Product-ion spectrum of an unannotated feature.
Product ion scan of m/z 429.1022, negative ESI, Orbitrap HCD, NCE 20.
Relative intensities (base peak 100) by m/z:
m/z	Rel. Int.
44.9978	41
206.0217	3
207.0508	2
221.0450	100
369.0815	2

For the [M+HCOO]- case the neutral comes to 429.1022 - 44.9982 = 384.1040 Da.
Entry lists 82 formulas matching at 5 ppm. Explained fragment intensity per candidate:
C14H20N6O3S2 +0.4 ppm, 100%
C18H21FO6S -0.8 ppm, 100%
C14H12N10O4 -0.8 ppm, 100%
C17H20O10 -4.3 ppm, 100%
Parsimony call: C17H20O10 (-4.3 ppm, RDBE 8) beats C14H12N10O4, which covers the fragments equally but needs more heteroatom kinds.
Fragment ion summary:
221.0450 C11H9O5-, loss of C7H12O7
206.0217 C10H6O5-, loss of C8H15O7
44.9978 CHO2-, loss of C17H20O10
Possible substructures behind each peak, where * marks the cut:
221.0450 *Oc1c(OC)c(OC)cc2ccc(=O)oc12
Biosynthetic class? Shikimates and Phenylpropanoids / Coumarins
Name: 6,7-dimethoxy-8-[(2S,3R,4S,5S,6R)-3,4,5-trihydroxy-6-(hydroxymethyl)oxan-2-yl]oxychromen-2-one; Formula: C17H20O10; SMILES: COc1cc2ccc(=O)oc2c(OC2OC(CO)C(O)C(O)C2O)c1OC
